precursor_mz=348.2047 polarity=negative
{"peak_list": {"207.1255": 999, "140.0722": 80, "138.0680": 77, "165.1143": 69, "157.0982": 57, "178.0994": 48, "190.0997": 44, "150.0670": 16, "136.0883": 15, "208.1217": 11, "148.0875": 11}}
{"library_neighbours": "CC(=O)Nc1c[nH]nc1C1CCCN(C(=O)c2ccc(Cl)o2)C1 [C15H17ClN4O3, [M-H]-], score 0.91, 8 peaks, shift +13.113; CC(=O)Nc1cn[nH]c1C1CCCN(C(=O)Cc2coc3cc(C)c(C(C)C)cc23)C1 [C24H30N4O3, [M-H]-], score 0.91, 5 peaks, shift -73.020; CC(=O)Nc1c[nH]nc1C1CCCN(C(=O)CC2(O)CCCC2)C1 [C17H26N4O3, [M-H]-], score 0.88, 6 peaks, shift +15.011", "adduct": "[M-H]-", "neutral_mass": "349.2114", "formula": "C17H27N5O3", "fragments": "207.1255 C10H15N4O-, 165.1143 C8H13N4-, 157.0982 C7H13N2O2-, 140.0722 C7H10NO2-, 138.0680 C6H8N3O-", "name": "N-{2-[3-(4-acetamido-1H-pyrazol-3-yl)piperidin-1-yl]-2-oxoethyl}-2,2-dimethylpropanamide", "smiles": "CC(=O)Nc1c[nH]nc1C1CCCN(C(=O)CNC(=O)C(C)(C)C)C1", "instrument": "Bruker timsTOF Pro 2", "collision_energy": "40 eV", "ccs": "184.6"}
